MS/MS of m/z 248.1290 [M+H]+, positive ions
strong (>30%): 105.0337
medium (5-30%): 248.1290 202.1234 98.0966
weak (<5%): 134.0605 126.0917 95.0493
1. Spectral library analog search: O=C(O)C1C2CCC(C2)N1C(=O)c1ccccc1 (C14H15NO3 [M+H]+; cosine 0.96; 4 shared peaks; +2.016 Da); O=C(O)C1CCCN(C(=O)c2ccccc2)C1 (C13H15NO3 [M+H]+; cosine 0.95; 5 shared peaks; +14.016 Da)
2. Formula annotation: C14H17NO3
3. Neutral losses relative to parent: CH2O2 (formic acid (or H2O + CO)) to 202.1234
4. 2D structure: CC1(C(=O)O)CCN(C(=O)c2ccccc2)CC1
5. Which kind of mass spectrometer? Orbitrap ID-X
6. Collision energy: 30% (normalized)
